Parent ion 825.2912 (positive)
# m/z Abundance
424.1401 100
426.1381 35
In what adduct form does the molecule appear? [2M+Na]+. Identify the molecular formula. C21H24ClN3O3. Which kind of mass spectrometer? Bruker timsTOF Pro 2. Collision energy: 40 eV. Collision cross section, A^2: 278.9.
